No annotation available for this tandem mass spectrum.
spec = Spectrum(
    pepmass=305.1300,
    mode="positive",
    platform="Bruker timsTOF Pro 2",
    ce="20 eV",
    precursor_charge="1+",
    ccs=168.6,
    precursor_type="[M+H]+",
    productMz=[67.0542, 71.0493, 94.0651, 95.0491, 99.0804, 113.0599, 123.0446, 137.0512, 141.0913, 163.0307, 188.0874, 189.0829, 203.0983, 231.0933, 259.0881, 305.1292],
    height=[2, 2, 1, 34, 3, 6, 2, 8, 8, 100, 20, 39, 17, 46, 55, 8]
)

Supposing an [M+H]+ ion, M works out to 305.1300 - 1.0073 = 304.1227 Da.
Mass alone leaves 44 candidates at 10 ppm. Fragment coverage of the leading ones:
C17H21O3P -0.4 ppm, 92%
C7H19F2N6O3P +1.0 ppm, 85%
C16H17FN2O3 +1.3 ppm, 100%
C10H18FN6O2P +4.7 ppm, 71%
C9H14F2N8O2 +6.4 ppm, 60%
With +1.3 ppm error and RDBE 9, C16H17FN2O3 fits the fragments better than the alternatives.
With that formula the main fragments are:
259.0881 C14H12FN2O2+, loss of ethanol (C2H6O)
231.0933 C13H12FN2O+, loss of C3H6O2 (methyl acetate or propionic acid)
203.0983 C12H12FN2+, loss of C4H6O3
189.0829 C11H10FN2+, loss of C5H8O3
163.0307 C8H4FN2O+, loss of C8H14O2
141.0913 C8H13O2+, loss of C8H5FN2O
95.0491 C6H7O+, loss of C10H11FN2O2
Rough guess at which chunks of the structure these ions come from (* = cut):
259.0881 *C(=O)C1(Cc2nc(-c3cccc(F)c3)no2)CCC1
231.0933 *C1(Cc2nc(-c3cccc(F)c3)no2)CCC1
163.0307 *c1nc(-c2cccc(F)c2)no1
141.0913 *CC1(C(=O)OCC)CCC1
Best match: CCOC(=O)C1(Cc2nc(-c3cccc(F)c3)no2)CCC1 [C16H17FN2O3]
